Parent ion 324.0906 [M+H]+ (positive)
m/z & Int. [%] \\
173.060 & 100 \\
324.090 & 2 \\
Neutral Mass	323.0827
Candidate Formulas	C15H17NO5S (+1.8 ppm), C8H14F5N5OS (-1.9 ppm), C17H14N3O2P (+3.0 ppm), C12H16ClF2N3O3 (-4.6 ppm); 65 CHNOPSFCl formulas within 10 ppm
Formula	C15H17NO5S
Fragments	173.060 C11H9O2+
Rdbe	8
Groups	amide; sulfone; alcohol; benzene ring; furan
Name	5-ethyl-N-[(3S,4S)-4-hydroxy-1,1-dioxo-1lambda6-thiolan-3-yl]-1-benzofuran-3-carboxamide
Smiles	CCc1ccc2occ(C(=O)NC3CS(=O)(=O)CC3O)c2c1
Instrument	Bruker timsTOF Pro 2
Collision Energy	20 eV
Ccs	172.7
